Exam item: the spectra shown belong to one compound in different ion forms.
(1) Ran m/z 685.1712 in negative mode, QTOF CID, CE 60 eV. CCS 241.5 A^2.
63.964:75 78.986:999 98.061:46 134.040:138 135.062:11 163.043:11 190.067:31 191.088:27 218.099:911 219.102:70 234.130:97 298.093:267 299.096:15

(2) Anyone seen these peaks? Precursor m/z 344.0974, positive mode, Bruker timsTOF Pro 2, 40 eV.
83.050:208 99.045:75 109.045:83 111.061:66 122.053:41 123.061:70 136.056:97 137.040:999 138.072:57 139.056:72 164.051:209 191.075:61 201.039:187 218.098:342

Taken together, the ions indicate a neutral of 343.0892 from 685.1712 as [2M-H]-, 343.0901 from 344.0974 as [M+H]+.
Question: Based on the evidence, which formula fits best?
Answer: C15H18FNO5S
Question: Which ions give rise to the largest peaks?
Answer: from the [2M-H]- precursor, 218.099 C13H13FNO-; 134.040 C8H5FN-; 98.061 C5H8NO-; 78.986 CH3O2S-; 63.964 O2S-
Question: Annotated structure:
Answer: CS(=O)(=O)Cc1ccc(F)cc1CNC(=O)C1(C(=O)O)CCC1
